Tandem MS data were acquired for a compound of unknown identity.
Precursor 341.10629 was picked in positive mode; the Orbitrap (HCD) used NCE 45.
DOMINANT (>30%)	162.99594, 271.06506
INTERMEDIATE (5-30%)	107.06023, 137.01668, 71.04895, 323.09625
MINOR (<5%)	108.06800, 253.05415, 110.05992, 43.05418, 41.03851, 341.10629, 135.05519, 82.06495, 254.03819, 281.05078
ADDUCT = [M+H]+
FORMULA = C17H16N4O2S
GROUPS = amide, benzene ring
SMILES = CCCC(=O)Nc1ccc(NC(=O)c2ccc3nsnc3c2)cc1
